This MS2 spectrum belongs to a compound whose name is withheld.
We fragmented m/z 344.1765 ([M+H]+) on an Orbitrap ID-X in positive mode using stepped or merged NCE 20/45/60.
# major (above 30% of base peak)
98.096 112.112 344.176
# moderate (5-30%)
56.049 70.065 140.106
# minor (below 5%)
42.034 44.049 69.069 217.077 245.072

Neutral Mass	343.1696
Precursor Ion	C19H23FN3O2+
Fragments	140.106 C8H14NO+, 112.112 C7H14N+, 98.096 C6H12N+, 70.065 C4H8N+, 56.049 C3H6N+
Formula	C19H22FN3O2
Rdbe	10
Groups	amide; benzene ring; piperidine; pyrimidine; aryl fluoride
Smiles	Cc1cc(OCC(=O)N2CCC(C)CC2)nc(-c2ccc(F)cc2)n1
Name	2-{[2-(4-FLUOROPHENYL)-6-METHYLPYRIMIDIN-4-YL]OXY}-1-(4-METHYLPIPERIDIN-1-YL)ETHAN-1-ONE
